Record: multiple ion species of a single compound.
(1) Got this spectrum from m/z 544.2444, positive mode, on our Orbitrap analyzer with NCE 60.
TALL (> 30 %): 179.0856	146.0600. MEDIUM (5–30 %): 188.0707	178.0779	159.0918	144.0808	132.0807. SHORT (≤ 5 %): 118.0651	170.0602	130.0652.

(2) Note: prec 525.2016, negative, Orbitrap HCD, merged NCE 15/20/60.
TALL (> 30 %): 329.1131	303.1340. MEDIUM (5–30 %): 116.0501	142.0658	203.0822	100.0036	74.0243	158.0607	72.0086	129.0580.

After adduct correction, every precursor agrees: 526.2106 from 544.2444 as [M+NH4]+; 526.2089 from 525.2016 as [M-H]-.
Top-ranked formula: C31H30N2O6
Label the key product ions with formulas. from the [M-H]- precursor, 329.1131 C17H17N2O5-, 303.1340 C16H19N2O4-, 203.0822 C11H11N2O2-, 142.0658 C10H8N-, 116.0501 C8H6N-
Q: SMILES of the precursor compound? c1cccc2c1c(CC(NC(=O)OCC1c3ccccc3-c3ccccc31)C(=O)O)cn2C(=O)OC(C)(C)C
